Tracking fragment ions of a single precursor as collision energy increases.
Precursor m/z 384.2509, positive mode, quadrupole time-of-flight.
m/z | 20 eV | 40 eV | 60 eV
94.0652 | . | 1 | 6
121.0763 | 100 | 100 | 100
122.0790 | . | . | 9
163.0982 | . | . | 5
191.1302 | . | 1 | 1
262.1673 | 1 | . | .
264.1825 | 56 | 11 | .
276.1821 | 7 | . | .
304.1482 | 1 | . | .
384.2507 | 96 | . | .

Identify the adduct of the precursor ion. [M+H]+. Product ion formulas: 264.1825 C13H22N5O+; 121.0763 C7H9N2+. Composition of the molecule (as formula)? C20H29N7O. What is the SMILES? Cc1nc(C(=O)N(C)C)nc(N2CCC(NCc3cnc4n3CCC4)C2)c1C.
